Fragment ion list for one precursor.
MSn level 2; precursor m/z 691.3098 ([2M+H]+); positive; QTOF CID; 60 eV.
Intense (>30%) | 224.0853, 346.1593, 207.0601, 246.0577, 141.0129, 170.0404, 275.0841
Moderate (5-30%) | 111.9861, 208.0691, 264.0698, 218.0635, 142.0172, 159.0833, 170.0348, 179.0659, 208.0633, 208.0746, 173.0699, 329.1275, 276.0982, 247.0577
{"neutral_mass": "345.1511", "formula": "C18H23N3O2S", "rdbe": "9", "groups": "amide, primary amine, benzene ring, piperidine, thiazole", "smiles": "O(c1cc(C)ccc1C)C1CCN(C(=O)c2csc(CN)n2)CC1"}
